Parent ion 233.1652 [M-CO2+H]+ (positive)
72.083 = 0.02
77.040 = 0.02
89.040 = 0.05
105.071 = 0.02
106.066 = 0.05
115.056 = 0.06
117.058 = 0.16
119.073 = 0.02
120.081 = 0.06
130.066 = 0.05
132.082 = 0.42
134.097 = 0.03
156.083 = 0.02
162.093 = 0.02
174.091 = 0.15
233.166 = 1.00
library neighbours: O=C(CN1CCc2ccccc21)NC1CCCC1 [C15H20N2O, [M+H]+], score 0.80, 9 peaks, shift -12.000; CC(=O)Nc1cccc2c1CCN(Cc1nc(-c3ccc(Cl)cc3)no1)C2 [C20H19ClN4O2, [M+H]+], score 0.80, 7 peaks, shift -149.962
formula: C15H20N2O3
fragments: 174.091 C11H12NO+; 132.082 C9H10N+; 117.058 C8H7N+
groups: carboxylic acid; amide; tertiary amine; benzene ring
smiles: CCC(C(=O)O)N1CCc2c(cccc2NC(C)=O)C1
instrument: Bruker timsTOF Pro 2
collision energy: stepped 20/40/60 eV
ccs: 154.9
